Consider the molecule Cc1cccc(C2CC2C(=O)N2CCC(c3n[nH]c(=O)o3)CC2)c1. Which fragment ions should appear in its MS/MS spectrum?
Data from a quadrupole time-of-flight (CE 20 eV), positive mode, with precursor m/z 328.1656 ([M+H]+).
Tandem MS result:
faint (up to 5%): 144.058 | moderate (5 to 30%): 131.086; 141.070; 196.072; 328.166 | intense (over 30%): 159.081; 170.093
CCS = 183.2
